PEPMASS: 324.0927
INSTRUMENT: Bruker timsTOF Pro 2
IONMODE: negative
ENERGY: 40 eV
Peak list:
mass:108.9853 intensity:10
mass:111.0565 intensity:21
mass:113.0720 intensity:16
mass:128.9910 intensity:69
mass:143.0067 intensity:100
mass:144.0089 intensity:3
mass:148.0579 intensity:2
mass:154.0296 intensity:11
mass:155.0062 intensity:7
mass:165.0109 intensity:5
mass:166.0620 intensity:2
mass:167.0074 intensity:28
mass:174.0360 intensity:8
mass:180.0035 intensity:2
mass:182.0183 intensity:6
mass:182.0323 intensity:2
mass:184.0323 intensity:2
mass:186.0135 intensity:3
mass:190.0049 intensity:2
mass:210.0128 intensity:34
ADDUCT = [M-H]-
FORMULA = C15H17ClFN3O2
FRAGMENTS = 210.0128 C10H6ClFNO-; 143.0067 C7H5ClF-; 128.9910 C6H3ClF-
SMILES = CN1CCN(C(=O)NC2CC2c2ccc(Cl)c(F)c2)CC1=O
